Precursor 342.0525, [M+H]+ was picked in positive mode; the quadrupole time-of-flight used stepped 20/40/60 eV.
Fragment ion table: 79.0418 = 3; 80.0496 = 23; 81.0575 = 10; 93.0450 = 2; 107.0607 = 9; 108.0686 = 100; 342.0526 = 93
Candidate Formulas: C8H18ClF2N3O3S2 (+1.8 ppm), C14H10F3N3O2S (+1.9 ppm), C9H17ClN5O3PS (-7.6 ppm); 106 CHNOPSFCl formulas within 10 ppm
Formula: C14H10F3N3O2S
Fragments: 108.0686 C6H8N2+, 107.0607 C6H7N2+, 80.0496 C5H6N+, 79.0418 C5H5N+
Smiles: Cc1cnccc1NS(=O)(=O)c1ccc(C#N)c(C(F)(F)F)c1
Name: 4-cyano-N-(3-methylpyridin-4-yl)-3-(trifluoromethyl)benzene-1-sulfonamide
